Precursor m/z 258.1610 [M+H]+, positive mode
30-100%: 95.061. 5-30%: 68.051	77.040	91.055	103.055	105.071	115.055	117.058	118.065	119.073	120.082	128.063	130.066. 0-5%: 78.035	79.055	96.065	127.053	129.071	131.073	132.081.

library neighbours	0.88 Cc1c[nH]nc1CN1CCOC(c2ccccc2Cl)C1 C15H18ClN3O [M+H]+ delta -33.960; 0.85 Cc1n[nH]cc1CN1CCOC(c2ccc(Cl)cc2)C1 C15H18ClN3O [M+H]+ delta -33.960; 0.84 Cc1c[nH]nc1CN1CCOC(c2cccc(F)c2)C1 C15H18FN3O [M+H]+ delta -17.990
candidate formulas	C15H19N3O (+3.5 ppm), C9H21F2N3O3 (-5.3 ppm), C12H23N3OS (-9.6 ppm); 9 CHNOPSFCl formulas within 10 ppm
formula	C15H19N3O
fragments	130.066 C9H8N+, 103.055 C8H7+, 95.061 C5H7N2+
groups	tertiary amine; benzene ring; morpholine; pyrazole
smiles	Cc1c[nH]nc1CN1CCOC(c2ccccc2)C1
instrument	Bruker timsTOF Pro 2
collision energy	60 eV
ccs	162.8
